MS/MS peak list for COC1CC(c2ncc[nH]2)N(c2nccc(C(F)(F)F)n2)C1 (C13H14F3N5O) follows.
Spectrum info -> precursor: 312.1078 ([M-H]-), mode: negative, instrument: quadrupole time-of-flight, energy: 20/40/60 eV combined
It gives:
280.082 (100)
162.029 (90)
105.046 (23)
92.026 (19)
312.108 (10)
160.032 (5)
200.044 (3)
117.045 (3)
CCS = 169.3
